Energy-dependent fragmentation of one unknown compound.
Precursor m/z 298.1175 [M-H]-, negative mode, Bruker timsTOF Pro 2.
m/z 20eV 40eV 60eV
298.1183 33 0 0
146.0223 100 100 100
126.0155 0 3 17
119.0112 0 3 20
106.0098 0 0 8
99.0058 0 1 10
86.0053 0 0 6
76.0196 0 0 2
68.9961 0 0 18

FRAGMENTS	146.0223 C6H3F3N-, 126.0155 C6H2F2N-, 68.9961 CF3-
FORMULA	C14H16F3N3O
SMILES	O=C(NC1CC12CCNCC2)c1cnccc1C(F)(F)F
NAME	N-{6-azaspiro[2.5]octan-1-yl}-4-(trifluoromethyl)pyridine-3-carboxamide
